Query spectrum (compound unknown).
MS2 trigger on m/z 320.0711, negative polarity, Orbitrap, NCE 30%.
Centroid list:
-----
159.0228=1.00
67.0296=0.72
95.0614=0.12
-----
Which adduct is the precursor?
[M-H]-
Mass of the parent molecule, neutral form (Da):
321.0783
PRECURSOR_FORMULA:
C14H14N3O4S-
Can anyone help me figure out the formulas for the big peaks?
159.0228 C5H7N2O2S-; 95.0614 C5H7N2-; 67.0296 C3H3N2-
Give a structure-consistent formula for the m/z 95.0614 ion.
C5H7N2-
Determine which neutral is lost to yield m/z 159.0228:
C9H7NO2
Which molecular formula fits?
C14H15N3O4S
Unsaturation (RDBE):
9
Substructures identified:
carboxylic acid, aniline nitrogen, sulfonamide, benzene ring, pyrazole
Which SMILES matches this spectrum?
S(=O)(=O)(c1ccnn1CC)N1c2ccccc2CC1C(=O)O
